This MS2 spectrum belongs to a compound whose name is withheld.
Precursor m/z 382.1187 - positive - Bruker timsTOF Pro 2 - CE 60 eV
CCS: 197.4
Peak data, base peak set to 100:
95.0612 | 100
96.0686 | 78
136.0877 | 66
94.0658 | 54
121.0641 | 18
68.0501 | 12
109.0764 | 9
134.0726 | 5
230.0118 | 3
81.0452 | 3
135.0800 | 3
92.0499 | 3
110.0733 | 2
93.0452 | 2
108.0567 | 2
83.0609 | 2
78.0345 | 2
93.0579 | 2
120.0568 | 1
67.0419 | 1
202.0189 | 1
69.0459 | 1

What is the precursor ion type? [M+H]+
Enter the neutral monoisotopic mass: 381.1105
Calculated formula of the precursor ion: C18H17ClN7O+
Note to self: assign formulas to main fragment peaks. 230.0118 C11H5ClN3O+; 136.0877 C7H10N3+; 81.0452 C4H5N2+
Can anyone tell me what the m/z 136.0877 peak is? C7H10N3+
What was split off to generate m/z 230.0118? C7H12N4
Deduce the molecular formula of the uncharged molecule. C18H16ClN7O
How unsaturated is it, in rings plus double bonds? 14
Contained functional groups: benzene ring; pyrazole; pyrimidine; aryl chloride
Putative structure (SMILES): c1nc2c(cnn2-c2cccc(Cl)c2)c(=O)n1Cc1nc(C2CC2)nn1C
